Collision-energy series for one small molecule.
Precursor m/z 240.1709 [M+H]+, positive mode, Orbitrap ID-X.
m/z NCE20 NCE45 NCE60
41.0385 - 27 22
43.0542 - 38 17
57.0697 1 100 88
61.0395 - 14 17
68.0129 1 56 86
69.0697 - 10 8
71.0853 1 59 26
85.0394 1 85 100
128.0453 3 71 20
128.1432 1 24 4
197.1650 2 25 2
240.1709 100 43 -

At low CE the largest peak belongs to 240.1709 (C12H22N3O2+); by high CE, 85.0394 (C3H5N2O+) is largest.
formula: C12H21N3O2
smiles: CCCCCCCCNc1cc(=O)[nH]c(=O)[nH]1
